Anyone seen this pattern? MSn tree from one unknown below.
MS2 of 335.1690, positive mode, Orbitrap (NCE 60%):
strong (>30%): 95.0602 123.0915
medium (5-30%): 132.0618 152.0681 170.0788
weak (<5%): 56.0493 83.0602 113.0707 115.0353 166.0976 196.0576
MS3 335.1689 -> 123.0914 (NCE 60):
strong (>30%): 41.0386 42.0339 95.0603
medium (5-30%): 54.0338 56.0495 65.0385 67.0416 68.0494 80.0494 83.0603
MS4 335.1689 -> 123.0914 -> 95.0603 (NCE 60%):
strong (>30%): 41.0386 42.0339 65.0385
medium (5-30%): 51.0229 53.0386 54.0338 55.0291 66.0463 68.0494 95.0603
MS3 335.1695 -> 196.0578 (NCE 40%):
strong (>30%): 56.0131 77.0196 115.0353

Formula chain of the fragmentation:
C14H22F3N4O2+ -(C7H11F3N2O2)-> C7H11N2+ -(C2H4)-> C5H7N2+
C14H22F3N4O2+ -(C7H13N3)-> C7H9F3NO2+
1. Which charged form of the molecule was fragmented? [M+H]+
2. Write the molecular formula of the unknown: C14H21F3N4O2
3. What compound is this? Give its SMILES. C(F)(F)(F)C1(O)CCN(C(=O)NC(C)Cc2cc(C)[nH]n2)CC1
